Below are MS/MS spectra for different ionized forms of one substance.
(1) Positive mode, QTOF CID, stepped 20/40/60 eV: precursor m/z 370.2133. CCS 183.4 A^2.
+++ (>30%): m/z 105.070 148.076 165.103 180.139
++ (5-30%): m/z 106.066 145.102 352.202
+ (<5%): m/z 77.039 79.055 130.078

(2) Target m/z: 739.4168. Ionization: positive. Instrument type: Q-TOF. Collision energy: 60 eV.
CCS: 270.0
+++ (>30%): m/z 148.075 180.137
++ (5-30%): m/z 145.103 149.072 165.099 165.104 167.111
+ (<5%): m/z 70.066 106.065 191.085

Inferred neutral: 369.2060 from 370.2133 as [M+H]+; 369.2048 from 739.4168 as [2M+H]+
1. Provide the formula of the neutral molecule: C21H27N3O3
2. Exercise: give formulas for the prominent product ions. from the [M+H]+ precursor, 180.139 C11H18NO+; 165.103 C9H13N2O+; 148.076 C9H10NO+; 106.066 C7H8N+; 105.070 C8H9+
3. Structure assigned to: N-(3-{[({3-hydroxy-2-[(4-methylphenyl)methyl]propyl}carbamoyl)amino]methyl}phenyl)acetamide
4. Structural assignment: c1ccc(NC(C)=O)cc1CNC(=O)NCC(CO)Cc1ccc(C)cc1
